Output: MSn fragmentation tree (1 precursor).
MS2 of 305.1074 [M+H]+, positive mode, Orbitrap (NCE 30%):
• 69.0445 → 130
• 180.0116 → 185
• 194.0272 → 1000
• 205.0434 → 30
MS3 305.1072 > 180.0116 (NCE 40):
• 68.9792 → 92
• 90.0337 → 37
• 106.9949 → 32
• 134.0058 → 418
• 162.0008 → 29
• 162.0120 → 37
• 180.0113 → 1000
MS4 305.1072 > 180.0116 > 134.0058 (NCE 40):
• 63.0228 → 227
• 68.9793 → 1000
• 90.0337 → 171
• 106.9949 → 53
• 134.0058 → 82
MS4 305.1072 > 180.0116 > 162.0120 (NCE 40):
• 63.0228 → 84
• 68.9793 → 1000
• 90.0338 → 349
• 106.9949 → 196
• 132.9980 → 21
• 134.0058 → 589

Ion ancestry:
C14H17N4O2S+ -(C6H11N3)-> C8H6NO2S+ -(CH2O2)-> C7H4NS+
1. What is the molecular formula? C14H16N4O2S
2. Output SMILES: COC(=O)c1cc2cc(CNCCn3ccnc3)sc2[nH]1
